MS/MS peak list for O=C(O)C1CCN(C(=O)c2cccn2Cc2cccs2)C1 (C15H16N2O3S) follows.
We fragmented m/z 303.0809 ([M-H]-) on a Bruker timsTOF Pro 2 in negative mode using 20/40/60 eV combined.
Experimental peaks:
94.9953 : 59 "C5H3S-" | 109.0404 : 108 "C5H5N2O-" | 125.0307 : 127 | 162.0381 : 112 "C9H8NS-" | 166.0694 : 724 | 205.0437 : 156 "C10H9N2OS-" | 259.0907 : 871 "C14H15N2OS-" | 303.0806 : 999 "C15H15N2O3S-"
CCS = 179.4
